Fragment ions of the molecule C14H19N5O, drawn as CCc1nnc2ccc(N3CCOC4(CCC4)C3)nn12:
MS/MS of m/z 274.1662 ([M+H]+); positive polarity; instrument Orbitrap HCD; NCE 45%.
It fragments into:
+++, 30-100%: 246.1350 [C12H16N5O+], 274.1665 [C14H20N5O+], 149.0821 [C7H9N4+]
++, 5-30%: 164.1071, 98.0599 [C5H8NO+], 56.0494 [C3H6N+], 190.1087 [C9H12N5+]
+, 0-5%: 136.0756, 80.0493 [C5H6N+], 163.0860, 55.0542 [C4H7+], 79.0290, 54.0338 [C3H4N+], 67.0541 [C5H7+], 107.0603, 123.0552
